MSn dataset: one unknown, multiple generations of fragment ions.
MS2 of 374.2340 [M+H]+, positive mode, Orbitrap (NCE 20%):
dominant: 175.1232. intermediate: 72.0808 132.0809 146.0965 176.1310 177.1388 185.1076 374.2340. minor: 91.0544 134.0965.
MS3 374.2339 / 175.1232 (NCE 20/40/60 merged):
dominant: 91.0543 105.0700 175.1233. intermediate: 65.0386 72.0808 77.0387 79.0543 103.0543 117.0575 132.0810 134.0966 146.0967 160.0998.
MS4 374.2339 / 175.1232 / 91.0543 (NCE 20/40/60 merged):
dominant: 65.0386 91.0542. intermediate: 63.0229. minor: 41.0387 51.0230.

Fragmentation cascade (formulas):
C23H28N5+, minus C12H13N3 gives C11H15N2+, minus C4H8N2 gives C7H7+
FORMULA	C23H27N5
SMILES	Cc1nn(-c2ccccc2)c(C)c1C=NN1CCN(Cc2ccccc2)CC1
NAME	SANT-1
